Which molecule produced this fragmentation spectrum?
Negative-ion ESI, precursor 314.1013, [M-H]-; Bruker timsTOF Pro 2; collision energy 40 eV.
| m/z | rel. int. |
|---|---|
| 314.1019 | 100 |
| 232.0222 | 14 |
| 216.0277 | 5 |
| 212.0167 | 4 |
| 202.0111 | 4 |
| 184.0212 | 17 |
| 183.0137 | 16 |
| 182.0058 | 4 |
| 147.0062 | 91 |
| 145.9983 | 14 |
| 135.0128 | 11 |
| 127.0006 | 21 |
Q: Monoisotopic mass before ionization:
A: 315.1082
Q: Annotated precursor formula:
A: C15H15F3NO3-
Q: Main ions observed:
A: 232.0222 C9H5F3NO3-, 216.0277 C9H5F3NO2-, 202.0111 C11H2F2NO-, 184.0212 C8H4F2NO2-, 183.0137 C8H3F2NO2-, 147.0062 C6H2F3O-, 145.9983 C6HF3O-, 127.0006 C6HF2O-
Q: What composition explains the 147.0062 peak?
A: C6H2F3O-
Q: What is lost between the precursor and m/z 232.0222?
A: C6H10
Q: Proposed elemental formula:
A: C15H16F3NO3
Q: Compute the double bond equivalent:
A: 7
Q: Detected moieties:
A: amide; phenol; benzene ring; morpholine; aryl fluoride
Q: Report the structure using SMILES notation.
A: O=C(c1cc(F)c(F)c(O)c1F)N1CCOCC12CCCC2
